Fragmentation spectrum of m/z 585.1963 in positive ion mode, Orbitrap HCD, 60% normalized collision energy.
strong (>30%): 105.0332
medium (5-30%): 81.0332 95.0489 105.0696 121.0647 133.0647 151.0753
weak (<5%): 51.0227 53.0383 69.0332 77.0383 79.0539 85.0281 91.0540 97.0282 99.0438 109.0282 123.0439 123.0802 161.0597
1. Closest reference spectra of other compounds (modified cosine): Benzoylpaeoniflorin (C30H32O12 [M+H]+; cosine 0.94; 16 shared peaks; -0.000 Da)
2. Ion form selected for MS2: [M+H]+
3. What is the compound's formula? C30H32O12
4. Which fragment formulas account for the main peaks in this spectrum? 133.0647 C9H9O+; 105.0696 C8H9+; 105.0332 C7H5O+; 95.0489 C6H7O+; 81.0332 C5H5O+
5. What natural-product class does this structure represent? Terpenoids; Monoterpenoids
6. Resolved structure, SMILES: CC12CC(O)C3CC1(OC1OC(COC(=O)c4ccccc4)C(O)C(O)C1O)C3(COC(=O)c1ccccc1)C(=O)O2
7. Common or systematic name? Benzoylalbiflorin
8. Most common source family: Paeoniaceae
